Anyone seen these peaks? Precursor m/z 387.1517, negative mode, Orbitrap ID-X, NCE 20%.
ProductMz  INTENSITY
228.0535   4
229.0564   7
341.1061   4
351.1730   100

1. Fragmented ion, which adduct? [M+Cl]-
2. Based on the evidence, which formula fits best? C18H28N2O3S
3. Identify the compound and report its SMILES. CC1CCN(CCC2CCCN2S(=O)(=O)c2cccc(O)c2)CC1
